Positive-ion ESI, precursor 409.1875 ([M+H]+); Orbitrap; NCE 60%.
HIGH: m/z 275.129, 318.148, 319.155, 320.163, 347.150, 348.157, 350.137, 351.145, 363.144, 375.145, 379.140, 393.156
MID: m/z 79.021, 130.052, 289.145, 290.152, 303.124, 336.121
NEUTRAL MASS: 408.1798
CANDIDATE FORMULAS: C14H26ClFN8O3 (+0.4 ppm), C22H24N4O4 (+1.1 ppm), C18H31F2N2O2PS (-2.4 ppm), C17H33ClN4OS2 (+4.4 ppm); 65 CHNOPSFCl formulas within 5 ppm
FORMULA: C22H24N4O4
PRECURSOR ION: C22H25N4O4+
FRAGMENTS: 379.140 C20H19N4O4+, 351.145 C19H19N4O3+, 319.155 C19H19N4O+
GROUPS: methoxy, benzene ring, pyridine, morpholine, pyrimidine
SMILES: COc1cc(-c2cc(-c3ccncc3)nc(N3CCOCC3)n2)cc(OC)c1OC
